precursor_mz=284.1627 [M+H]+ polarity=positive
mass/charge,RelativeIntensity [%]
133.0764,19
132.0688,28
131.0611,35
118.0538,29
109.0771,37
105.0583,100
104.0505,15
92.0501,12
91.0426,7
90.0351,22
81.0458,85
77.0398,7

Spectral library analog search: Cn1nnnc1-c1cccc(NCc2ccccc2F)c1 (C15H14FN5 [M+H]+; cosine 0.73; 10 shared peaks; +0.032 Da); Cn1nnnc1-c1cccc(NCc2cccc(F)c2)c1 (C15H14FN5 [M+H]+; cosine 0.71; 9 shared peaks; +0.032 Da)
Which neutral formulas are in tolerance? C14H17N7 (+3.1 ppm), C10H25N3O4S (-4.1 ppm), C13H27ClFNS (+6.2 ppm), C12H27Cl2N3 (-9.8 ppm); 20 CHNOPSFCl formulas within 10 ppm
Molecular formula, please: C14H17N7
Product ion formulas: 109.0771 C6H9N2+, 105.0583 C7H7N+, 81.0458 C4H5N2+
Substructure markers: 77.0398 = phenyl
RDBE: 10
Predicted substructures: aniline nitrogen, benzene ring, pyrazole
Annotation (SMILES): CCn1cc(CNc2cccc(-c3nnnn3C)c2)cn1
Which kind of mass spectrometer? Bruker timsTOF Pro 2
Which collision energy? 60 eV
Collision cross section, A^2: 165.1
